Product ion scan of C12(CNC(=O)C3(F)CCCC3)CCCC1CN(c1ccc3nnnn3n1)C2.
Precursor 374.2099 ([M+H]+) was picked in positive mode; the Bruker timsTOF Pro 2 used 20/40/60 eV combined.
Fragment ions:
> 30 %: 318.198,374.211 [C18H25FN7O+]
5–30 %: 95.051 [C6H7O+],146.089,160.113,187.124,214.135,270.147,270.197,291.188,298.192,326.209 [C17H24N7+]
≤ 5 %: 93.070,145.078,173.108,175.124,230.130,253.171 [C14H22FN2O+]
